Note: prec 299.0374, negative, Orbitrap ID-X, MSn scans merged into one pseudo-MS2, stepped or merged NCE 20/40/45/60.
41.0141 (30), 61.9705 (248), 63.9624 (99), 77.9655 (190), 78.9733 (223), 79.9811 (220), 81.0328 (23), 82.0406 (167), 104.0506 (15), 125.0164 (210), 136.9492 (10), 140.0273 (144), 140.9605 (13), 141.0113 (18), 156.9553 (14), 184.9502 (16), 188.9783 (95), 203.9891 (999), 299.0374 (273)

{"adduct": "[M-H]-", "formula": "C11H13ClN4O2S", "smiles": "Cc1ccc(Cl)cc1S(=O)(=O)NCCc1ncn[nH]1"}
